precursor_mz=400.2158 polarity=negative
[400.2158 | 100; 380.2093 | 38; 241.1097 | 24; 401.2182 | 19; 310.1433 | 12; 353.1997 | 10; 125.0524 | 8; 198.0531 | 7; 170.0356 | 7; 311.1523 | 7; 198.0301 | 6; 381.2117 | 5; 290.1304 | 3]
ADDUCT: [M-H]-
CANDIDATE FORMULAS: C21H28FN5O2 (+0.9 ppm), C18H34F3NO3S (+4.8 ppm), C18H38ClFNO3P (-7.8 ppm); 59 CHNOPSFCl formulas within 10 ppm
FORMULA: C21H28FN5O2
GROUPS: amide; tertiary amine; benzene ring; piperidine; pyrazole; aryl fluoride
SMILES: c1(F)ccc(NC(=O)CN2CCCCC2C)cc1NC(=O)c1cnn(CCC)c1
INSTRUMENT: Bruker timsTOF Pro 2
COLLISION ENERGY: 20/40/60 eV combined
CCS: 195.5
